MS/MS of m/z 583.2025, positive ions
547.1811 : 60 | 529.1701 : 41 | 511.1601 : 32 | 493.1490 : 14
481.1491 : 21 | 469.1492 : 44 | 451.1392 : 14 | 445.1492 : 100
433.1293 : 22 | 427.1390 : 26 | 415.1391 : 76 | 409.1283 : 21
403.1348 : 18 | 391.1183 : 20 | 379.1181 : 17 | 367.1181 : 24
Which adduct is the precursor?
[M+H]+
Which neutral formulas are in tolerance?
C27H34O14 (+0.6 ppm), C17H37ClF5N6O4PS (+1.5 ppm), C33H34F3O2PS (-2.9 ppm), C22H31F4N6O6P (-4.6 ppm); 353 CHNOPSFCl formulas within 5 ppm
Assigned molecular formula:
C27H34O14
State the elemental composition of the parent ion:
C27H35O14+
Chemical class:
Chalcones and dihydrochalcones
Can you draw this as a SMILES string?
O=C(CCc1ccccc1)c1c(O)c(C2OC(CO)C(O)C(O)C2O)c(O)c(C2OC(CO)C(O)C(O)C2O)c1O
Which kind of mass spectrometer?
Orbitrap ID-X
Collision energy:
NCE 15
